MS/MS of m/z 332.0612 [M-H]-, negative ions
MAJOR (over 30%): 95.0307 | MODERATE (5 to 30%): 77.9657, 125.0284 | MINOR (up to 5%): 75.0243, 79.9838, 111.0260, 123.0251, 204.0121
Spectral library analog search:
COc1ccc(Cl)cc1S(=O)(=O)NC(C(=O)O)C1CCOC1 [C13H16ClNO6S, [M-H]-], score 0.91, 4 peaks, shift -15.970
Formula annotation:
C13H16FNO6S
Functional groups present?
carboxylic acid; methoxy; sulfonamide; benzene ring; aryl fluoride
Best-matching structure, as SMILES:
COc1ccc(F)cc1S(=O)(=O)NC(C(=O)O)C1CCOC1
MS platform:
Bruker timsTOF Pro 2
Collision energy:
60 eV
CCS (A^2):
168.0
